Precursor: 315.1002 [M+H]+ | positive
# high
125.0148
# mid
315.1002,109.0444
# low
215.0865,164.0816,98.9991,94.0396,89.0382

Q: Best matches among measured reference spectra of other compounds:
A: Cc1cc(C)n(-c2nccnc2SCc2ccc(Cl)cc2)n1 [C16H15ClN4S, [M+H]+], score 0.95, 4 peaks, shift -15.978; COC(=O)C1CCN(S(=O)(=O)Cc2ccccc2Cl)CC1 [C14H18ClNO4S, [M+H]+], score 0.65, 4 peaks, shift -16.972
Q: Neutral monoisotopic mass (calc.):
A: 314.0934
Q: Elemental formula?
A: C16H15ClN4O
Q: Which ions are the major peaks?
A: 125.0148 C7H6Cl+; 89.0382 C7H5+
Q: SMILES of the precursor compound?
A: CCc1cc(C(=O)NCc2ccccc2Cl)nc2ccnn12
Q: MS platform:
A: Orbitrap ID-X
Q: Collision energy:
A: NCE 20/30/60 merged
